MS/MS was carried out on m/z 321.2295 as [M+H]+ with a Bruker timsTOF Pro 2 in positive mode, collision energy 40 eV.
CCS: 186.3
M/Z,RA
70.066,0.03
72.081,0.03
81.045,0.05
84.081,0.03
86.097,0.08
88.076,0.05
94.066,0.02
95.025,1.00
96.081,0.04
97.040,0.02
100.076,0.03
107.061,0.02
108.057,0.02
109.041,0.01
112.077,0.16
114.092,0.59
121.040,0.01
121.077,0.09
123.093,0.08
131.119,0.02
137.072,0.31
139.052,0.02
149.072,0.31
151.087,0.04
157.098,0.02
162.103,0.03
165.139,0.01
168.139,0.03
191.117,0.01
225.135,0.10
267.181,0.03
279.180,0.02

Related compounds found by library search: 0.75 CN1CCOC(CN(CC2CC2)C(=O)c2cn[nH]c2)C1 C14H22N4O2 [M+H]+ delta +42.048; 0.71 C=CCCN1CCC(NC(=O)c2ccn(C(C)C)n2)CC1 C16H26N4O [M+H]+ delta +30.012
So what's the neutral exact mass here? 320.2212
Which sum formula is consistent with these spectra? C17H28N4O2
Present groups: amide; tertiary amine; morpholine; pyrazole
Identify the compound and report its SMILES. c1cc(C(=O)N(CC2CC2)CC2CN(C)CCO2)n(C(C)C)n1
